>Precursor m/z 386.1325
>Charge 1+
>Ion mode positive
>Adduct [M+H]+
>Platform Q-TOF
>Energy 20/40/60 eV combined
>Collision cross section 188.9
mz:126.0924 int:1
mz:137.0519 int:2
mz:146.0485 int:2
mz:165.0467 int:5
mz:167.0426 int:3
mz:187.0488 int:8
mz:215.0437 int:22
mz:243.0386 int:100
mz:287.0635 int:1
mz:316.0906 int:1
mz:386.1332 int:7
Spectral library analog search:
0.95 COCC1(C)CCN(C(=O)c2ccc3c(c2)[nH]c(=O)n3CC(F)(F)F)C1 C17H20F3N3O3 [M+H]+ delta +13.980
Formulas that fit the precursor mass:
C17H18F3N3O4 (+0.7 ppm), C13H23NO12 (+8.3 ppm), C14H22ClF2N3O5 (+9.4 ppm); 122 CHNOPSFCl formulas within 10 ppm
Formula:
C17H18F3N3O4
Can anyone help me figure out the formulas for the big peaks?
243.0386 C10H6F3N2O2+; 215.0437 C9H6F3N2O+; 187.0488 C8H6F3N2+
Groups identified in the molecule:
amide; alcohol; benzene ring; morpholine; imidazole; trifluoromethyl
Candidate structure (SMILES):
O=C(c1ccc2c(c1)[nH]c(=O)n2CC(F)(F)F)N1CCOC(C2(O)CC2)C1
